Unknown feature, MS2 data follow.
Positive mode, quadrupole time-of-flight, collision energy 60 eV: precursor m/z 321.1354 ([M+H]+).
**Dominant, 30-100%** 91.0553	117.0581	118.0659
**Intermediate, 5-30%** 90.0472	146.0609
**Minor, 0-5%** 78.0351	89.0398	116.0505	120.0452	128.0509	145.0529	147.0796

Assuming [M+H]+, subtracting the adduct gives 321.1354 - 1.0073 = 320.1281 Da for the neutral.
There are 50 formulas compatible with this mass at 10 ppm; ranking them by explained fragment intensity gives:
C11H16N10S +0.3 ppm, 100%
C15H17FN4O3 -1.1 ppm, 100%
C18H16N4O2 +2.5 ppm, 100%
C13H17ClN8 +5.2 ppm, 100%
C11H13FN10O +7.3 ppm, 100%
No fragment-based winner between C18H16N4O2 and C11H16N10S; C18H16N4O2 is assigned (+2.5 ppm, RDBE 13).
Product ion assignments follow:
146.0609 C9H8NO+, loss of C9H9N3O
118.0659 C8H8N+, loss of C10H9N3O2
117.0581 C8H7N+, loss of C10H10N3O2
90.0472 C7H6+, loss of C11H11N4O2
89.0398 C7H5+, loss of C11H12N4O2
Interpreted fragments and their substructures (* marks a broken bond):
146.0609 *C(=O)c1cccnc1C1CC1
118.0659 *c1cccnc1C1CC1
117.0581 *c1cccnc1C1CC1
Taken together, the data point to Cn1cnc(-c2ccc(OC(=O)c3cccnc3C3CC3)cc2)n1 (C18H16N4O2).
